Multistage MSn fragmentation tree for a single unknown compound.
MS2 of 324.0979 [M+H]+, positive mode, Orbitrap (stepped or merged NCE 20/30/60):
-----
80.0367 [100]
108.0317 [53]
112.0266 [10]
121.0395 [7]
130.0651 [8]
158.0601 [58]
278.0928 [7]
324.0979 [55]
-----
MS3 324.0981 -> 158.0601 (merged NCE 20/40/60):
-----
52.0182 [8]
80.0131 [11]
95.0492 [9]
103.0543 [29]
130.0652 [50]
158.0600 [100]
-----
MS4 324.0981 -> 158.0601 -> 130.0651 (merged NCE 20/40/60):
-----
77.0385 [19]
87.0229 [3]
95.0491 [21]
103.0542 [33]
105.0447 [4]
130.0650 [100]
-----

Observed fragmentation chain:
C17H14N3O4+ -(C7H6N2O3)-> C10H8NO+ -(CO)-> C9H8N+
Formula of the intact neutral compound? C17H13N3O4. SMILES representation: c1cccc2c(OCC(=O)O)ccc(NC(=O)c3ccnnc3)c12.
